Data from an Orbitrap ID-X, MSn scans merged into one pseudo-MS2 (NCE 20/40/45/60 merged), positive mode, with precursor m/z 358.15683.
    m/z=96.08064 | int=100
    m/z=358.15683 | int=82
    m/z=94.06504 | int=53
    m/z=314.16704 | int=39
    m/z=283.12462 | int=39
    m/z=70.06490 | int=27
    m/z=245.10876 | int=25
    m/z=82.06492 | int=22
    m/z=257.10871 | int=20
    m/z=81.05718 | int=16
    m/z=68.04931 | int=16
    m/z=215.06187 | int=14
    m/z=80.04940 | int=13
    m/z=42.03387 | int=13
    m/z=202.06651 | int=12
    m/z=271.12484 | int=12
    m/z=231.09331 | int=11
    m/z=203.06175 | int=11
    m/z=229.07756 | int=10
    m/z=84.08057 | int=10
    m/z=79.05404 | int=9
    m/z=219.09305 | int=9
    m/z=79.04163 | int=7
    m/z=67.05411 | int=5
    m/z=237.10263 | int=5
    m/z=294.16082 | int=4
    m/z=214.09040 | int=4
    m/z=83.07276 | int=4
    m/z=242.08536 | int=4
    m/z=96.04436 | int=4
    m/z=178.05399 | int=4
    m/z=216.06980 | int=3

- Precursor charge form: [M+H]+
- What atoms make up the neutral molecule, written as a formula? C19H20FN3O3
- Top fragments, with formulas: 314.16704 C18H21FN3O+; 96.08064 C6H10N+; 94.06504 C6H8N+
- Class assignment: Organoheterocyclic compounds > Quinolines and derivatives > Quinoline carboxylic acids
- Chemical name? Danofloxacin
- Propose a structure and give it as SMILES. CN1CC2CC1CN2c1cc2c(cc1F)c(=O)c(C(=O)O)cn2C1CC1
